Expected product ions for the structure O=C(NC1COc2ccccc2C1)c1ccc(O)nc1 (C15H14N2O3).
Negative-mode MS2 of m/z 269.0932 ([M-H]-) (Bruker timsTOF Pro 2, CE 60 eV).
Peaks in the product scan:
30-100%: 76.0181 [C5H2N-] 94.0283 [C5H4NO-] 107.0492 [C7H7O-] 119.0257 [C6H3N2O-] | 5-30%: 119.0524
CCS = 185.0
